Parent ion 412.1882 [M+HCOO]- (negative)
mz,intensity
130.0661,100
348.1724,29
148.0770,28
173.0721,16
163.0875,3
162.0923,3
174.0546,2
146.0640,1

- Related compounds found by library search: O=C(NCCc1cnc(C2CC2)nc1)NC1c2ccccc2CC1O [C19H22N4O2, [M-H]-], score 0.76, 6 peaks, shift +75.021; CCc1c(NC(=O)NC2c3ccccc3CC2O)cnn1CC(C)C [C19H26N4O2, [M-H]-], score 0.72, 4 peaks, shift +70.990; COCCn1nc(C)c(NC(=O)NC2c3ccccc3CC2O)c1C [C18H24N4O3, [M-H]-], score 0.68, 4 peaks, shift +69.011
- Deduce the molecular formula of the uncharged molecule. C21H25N3O3
- Fragmentation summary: 348.1724 C21H22N3O2-; 173.0721 C10H9N2O-; 163.0875 C9H11N2O-; 148.0770 C9H10NO-; 130.0661 C9H8N-
- Canonical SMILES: CN(C)C(=O)c1cccc(CCNC(=O)NC2c3ccccc3CC2O)c1
- Give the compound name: 3-[2-({[(1R,2S)-2-hydroxy-2,3-dihydro-1H-inden-1-yl]carbamoyl}amino)ethyl]-N,N-dimethylbenzamide
- Instrument: Bruker timsTOF Pro 2
- Which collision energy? 40 eV
- Collision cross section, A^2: 195.3
